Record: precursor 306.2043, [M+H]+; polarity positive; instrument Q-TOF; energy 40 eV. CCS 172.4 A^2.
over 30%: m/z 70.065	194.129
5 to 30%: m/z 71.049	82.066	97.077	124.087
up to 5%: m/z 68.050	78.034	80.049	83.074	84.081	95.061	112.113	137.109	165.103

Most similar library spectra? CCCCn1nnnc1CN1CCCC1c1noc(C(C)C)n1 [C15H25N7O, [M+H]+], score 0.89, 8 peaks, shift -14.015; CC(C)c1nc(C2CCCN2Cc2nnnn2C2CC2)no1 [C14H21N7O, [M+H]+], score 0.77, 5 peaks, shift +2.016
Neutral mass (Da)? 305.1964
Assigned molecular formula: C14H23N7O
Fragmentation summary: 194.129 C10H16N3O+; 124.087 C6H10N3+; 70.065 C4H8N+
Propose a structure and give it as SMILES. CCCn1nnnc1CN1CCCC1c1noc(C(C)C)n1
Which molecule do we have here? 5-({2-[5-(propan-2-yl)-1,2,4-oxadiazol-3-yl]pyrrolidin-1-yl}methyl)-1-propyl-1H-1,2,3,4-tetrazole
